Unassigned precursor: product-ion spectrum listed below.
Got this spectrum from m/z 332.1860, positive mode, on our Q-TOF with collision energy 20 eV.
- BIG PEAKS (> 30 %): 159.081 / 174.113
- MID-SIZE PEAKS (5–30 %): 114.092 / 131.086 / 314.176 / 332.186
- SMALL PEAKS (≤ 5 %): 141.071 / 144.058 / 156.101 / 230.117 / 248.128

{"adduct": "[M+H]+", "neutral_losses": "H2O (water) to 314.176", "formula": "C19H25NO4", "smiles": "Cc1ccccc1C1CC1C(=O)N(CCC(=O)O)C1CCOCC1"}
